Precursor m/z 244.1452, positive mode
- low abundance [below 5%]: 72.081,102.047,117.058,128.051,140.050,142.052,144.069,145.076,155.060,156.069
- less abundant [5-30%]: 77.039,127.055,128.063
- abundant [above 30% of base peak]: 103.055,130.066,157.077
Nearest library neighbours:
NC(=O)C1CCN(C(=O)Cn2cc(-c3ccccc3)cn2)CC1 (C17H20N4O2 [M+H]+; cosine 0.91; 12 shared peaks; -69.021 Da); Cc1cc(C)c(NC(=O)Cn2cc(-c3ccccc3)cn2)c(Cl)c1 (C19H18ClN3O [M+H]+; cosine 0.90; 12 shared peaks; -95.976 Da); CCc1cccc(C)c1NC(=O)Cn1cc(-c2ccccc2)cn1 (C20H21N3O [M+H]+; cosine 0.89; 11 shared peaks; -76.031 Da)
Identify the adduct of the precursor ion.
[M+H]+
Formula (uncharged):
C14H17N3O
What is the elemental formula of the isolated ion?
C14H18N3O+
Identify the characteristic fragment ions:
77.039 = phenyl
Elucidated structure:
c1cccc(-c2cnn(CC(=O)NCCC)c2)c1
Instrument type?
Bruker timsTOF Pro 2
CE:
40 eV
Collision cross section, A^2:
161.2
